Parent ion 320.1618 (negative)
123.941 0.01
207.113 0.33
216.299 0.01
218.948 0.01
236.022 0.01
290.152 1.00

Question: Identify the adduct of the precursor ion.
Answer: [M-H]-
Question: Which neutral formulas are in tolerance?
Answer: C16H23N3O4 (+0.7 ppm), C9H20F5N7 (-3.0 ppm), C19H25ClFN (+9.7 ppm); 26 CHNOPSFCl formulas within 10 ppm
Question: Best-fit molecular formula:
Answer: C16H23N3O4
Question: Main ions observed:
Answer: 290.152 C15H20N3O3-, 207.113 C11H15N2O2-
Question: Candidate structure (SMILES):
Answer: c1c(C(=O)N2CCN(C)C(=O)C2CO)cc(CC(C)C)nc1O
Question: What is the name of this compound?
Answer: 4-[2-hydroxy-6-(2-methylpropyl)pyridine-4-carbonyl]-3-(hydroxymethyl)-1-methylpiperazin-2-one
Question: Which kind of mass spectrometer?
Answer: Bruker timsTOF Pro 2
Question: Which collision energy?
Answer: 20 eV
Question: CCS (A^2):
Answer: 203.0
